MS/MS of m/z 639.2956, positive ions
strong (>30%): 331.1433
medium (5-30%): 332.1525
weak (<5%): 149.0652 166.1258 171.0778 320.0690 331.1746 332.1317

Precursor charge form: [2M+Na]+. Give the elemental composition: C16H21FN2O3. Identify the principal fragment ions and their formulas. 331.1433 C16H21FN2NaO3+. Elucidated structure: COc1ccc(CC(=O)N2CC3OCCN(C)C3C2)cc1F. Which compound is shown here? 1-[(4aS,7aR)-4-methyl-octahydropyrrolo[3,4-b][1,4]oxazin-6-yl]-2-(3-fluoro-4-methoxyphenyl)ethan-1-one. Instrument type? Bruker timsTOF Pro 2. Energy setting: 60 eV. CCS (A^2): 245.6.
